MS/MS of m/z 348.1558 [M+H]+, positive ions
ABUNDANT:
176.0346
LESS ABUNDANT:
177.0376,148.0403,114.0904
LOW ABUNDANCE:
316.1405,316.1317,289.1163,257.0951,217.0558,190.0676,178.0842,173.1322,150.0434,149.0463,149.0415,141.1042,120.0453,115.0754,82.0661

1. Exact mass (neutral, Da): 347.1481
2. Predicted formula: C17H21N3O5
3. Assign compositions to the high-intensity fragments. 176.0346 C9H6NO3+; 148.0403 C8H6NO2+; 114.0904 C6H12NO+
4. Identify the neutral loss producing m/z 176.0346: C8H16N2O2
5. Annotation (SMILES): CNC(=O)C1(COC)CCCN1C(=O)c1ccc2c(c1)OCC(=O)N2
6. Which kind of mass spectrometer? Bruker timsTOF Pro 2
7. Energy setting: 40 eV
8. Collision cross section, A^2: 254.8
